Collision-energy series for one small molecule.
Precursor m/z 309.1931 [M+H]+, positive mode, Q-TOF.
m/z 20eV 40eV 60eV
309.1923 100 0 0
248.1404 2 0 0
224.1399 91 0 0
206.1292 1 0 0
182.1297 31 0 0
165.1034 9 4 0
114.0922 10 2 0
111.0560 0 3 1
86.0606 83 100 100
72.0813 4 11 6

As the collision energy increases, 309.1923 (C15H25N4O3+) gives way to 86.0606 (C4H8NO+) as the dominant ion.
fragments: 224.1399 C11H18N3O2+, 182.1297 C9H16N3O+, 86.0606 C4H8NO+, 72.0813 C4H10N+
formula: C15H24N4O3
smiles: CC(C)C(NC(=O)CC1COCCN1)c1nc(C2CC2)no1
